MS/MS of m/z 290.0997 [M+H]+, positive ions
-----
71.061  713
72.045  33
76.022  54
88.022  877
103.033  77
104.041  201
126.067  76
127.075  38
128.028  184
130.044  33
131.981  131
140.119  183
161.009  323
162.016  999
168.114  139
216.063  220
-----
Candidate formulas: C11H19N3O2S2 (+1.9 ppm), C6H14F3N7OS (-2.9 ppm), C11H14ClF2N5 (+6.4 ppm); 37 CHNOPSFCl formulas within 10 ppm
Which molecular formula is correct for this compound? C11H19N3O2S2
Rings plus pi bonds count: 4
Give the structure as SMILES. CCCC(Sc1nnc(N(C)C)s1)C(=O)OCC
Which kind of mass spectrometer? Bruker timsTOF Pro 2
Collision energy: 40 eV
CCS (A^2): 164.1
